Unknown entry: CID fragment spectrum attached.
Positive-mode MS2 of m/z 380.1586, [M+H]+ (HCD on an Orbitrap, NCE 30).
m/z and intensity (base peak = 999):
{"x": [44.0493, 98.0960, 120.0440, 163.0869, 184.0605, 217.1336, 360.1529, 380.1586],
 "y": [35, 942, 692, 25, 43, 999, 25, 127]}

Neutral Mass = 379.1508
Precursor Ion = C19H21F3N3O2+
Fragments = 217.1336 C13H17N2O+, 120.0440 C7H6NO+, 98.0960 C6H12N+, 44.0493 C2H6N+
Formula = C19H20F3N3O2
Rdbe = 10
Groups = amide, pyridine, piperidine, trifluoromethyl
Smiles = O=C(Cc1cccnc1)N1CCCC(COc2ncccc2C(F)(F)F)C1
